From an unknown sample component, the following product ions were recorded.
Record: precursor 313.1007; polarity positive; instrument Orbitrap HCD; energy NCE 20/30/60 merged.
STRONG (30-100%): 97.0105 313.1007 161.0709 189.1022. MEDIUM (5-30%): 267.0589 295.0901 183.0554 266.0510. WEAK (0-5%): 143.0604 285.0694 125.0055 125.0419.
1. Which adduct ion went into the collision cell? [M+H]+
2. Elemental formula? C17H16N2O2S
3. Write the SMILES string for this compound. CCOc1ccc2cccc(NC(=O)Cc3cccs3)c2n1
4. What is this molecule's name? N-(2-ethoxyquinolin-8-yl)-2-(thiophen-2-yl)acetamide
